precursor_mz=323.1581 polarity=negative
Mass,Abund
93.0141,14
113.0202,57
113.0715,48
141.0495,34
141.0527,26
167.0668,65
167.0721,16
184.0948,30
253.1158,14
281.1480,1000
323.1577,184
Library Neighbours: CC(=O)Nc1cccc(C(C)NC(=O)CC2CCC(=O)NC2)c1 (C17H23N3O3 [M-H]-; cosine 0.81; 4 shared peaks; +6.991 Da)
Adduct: [M-H]-
Neutral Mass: 324.1649
Formula: C17H22F2N2O2
Neutral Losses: C2H2O (ketene) to 281.1480
Smiles: CC(=O)N1CCCC1C(=O)NC(C)CCc1ccc(F)c(F)c1
Instrument: Bruker timsTOF Pro 2
Collision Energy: stepped 20/40/60 eV
Ccs: 177.0
